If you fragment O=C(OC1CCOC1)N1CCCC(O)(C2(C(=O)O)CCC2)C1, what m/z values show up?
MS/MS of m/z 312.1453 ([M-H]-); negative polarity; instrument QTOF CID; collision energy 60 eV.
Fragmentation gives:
(71.0144 0.74) | (81.0335 0.05) | (99.0458 1.00) | (134.0959 0.10)
